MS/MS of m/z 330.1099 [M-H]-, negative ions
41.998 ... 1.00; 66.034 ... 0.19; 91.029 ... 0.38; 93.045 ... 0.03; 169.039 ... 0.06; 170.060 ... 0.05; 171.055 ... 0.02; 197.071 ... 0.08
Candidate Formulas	C16H17N3O5 (+1.1 ppm), C17H21N3S2 (-1.6 ppm), C9H14F5N7O (-2.5 ppm), C13H24ClF2NO2S (-3.8 ppm), C15H22ClNO5 (-4.5 ppm); 26 CHNOPSFCl formulas within 5 ppm
Formula	C16H17N3O5
Fragments	41.998 CNO-
Smiles	O=C(Nc1ccn(C2CC(O)C(CO)O2)c(=O)n1)c1ccccc1
Name	N4-Benzoyl-2'-deoxycytidine
Instrument	Orbitrap ID-X
Collision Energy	60% (normalized)
